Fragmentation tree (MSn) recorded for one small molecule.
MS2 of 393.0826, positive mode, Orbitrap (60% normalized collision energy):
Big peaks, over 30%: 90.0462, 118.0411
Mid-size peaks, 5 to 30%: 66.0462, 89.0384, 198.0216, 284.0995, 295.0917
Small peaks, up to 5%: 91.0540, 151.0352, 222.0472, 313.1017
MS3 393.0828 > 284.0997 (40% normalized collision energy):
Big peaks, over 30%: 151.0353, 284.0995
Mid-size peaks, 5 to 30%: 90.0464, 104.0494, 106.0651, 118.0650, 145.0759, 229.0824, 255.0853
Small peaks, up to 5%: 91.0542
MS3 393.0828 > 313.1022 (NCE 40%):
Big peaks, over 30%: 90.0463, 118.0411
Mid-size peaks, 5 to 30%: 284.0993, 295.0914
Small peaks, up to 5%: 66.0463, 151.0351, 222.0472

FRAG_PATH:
C17H15F2N4O3S+ -(CH3NO3S)-> C16H12F2N3+
C17H15F2N4O3S+ -(H2NO2S)-> C17H13F2N3O+
Adduct: [M+H]+
Elemental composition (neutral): C17H14F2N4O3S
Structure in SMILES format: NS(=O)(=O)Cc1ccc(C(=O)Nc2cc(-c3cc(F)cc(F)c3)[nH]n2)cc1
